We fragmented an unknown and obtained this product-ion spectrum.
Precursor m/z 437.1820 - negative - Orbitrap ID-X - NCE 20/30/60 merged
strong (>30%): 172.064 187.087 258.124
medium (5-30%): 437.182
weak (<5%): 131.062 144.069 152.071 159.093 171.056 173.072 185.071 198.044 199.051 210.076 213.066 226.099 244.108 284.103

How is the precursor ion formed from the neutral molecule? [M-H]-. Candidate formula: C23H26N4O5. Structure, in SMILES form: CCNC(=O)CCc1nc2ccccc2n(CC(=O)Nc2cc(OC)cc(OC)c2)c1=O. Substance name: 3-(4-{[(3,5-DIMETHOXYPHENYL)CARBAMOYL]METHYL}-3-OXO-3,4-DIHYDROQUINOXALIN-2-YL)-N-ETHYLPROPANAMIDE.
